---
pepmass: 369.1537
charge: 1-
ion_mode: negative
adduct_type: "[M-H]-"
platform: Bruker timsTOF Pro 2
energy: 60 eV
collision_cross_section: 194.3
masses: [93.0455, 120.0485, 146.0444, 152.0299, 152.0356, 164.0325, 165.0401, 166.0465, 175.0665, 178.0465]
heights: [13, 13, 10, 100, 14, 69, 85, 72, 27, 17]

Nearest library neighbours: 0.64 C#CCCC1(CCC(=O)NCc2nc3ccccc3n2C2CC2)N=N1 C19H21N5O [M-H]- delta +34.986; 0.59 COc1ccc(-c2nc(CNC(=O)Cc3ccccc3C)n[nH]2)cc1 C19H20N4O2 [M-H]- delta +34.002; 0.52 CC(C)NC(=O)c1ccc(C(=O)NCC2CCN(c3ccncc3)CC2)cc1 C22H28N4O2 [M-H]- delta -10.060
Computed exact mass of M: 370.1605
Formula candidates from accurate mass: C22H24ClFN2 (-0.6 ppm), C20H20F2N4O (+1.2 ppm), C15H26F3N2O3P (-6.3 ppm), C19H22N4O4 (-8.5 ppm); 80 CHNOPSFCl formulas within 10 ppm
Formula: C20H20F2N4O
Precursor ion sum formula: C20H19F2N4O-
Inferred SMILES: O=C(NCCc1c[nH]c2cc(F)cc(F)c12)c1ccc(NCC2CC2)nc1
